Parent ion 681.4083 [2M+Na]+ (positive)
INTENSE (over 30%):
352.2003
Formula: C19H27N3O2
Fragments: 352.2003 C19H27N3NaO2+
Instrument: Bruker timsTOF Pro 2
Collision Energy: 40 eV
Ccs: 271.2
